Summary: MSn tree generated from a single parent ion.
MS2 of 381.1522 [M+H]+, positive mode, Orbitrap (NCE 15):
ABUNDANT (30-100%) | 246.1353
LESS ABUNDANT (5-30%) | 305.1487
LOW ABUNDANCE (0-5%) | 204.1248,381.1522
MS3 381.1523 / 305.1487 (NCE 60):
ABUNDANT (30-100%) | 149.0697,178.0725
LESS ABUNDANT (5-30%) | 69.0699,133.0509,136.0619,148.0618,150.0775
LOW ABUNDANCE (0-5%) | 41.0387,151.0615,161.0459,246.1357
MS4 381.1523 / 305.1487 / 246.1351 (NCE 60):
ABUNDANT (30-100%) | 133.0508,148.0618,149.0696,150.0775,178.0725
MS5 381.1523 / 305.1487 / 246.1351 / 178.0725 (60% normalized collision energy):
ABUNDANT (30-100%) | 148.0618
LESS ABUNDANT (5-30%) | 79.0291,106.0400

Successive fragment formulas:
C15H21N6O6+, minus CH2NO3 gives C14H19N5O3+, minus C2H3O2 gives C12H16N5O+, minus C5H8 gives C7H8N5O+
1. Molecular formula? C15H20N6O6
2. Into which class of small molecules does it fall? Nucleosides, nucleotides, and analogues / Purine nucleosides
3. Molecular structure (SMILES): O=[N+]([O-])OCC1OC(n2cnc3c(NC4CCCC4)ncnc32)C(O)C1O
4. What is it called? Trabodenoson
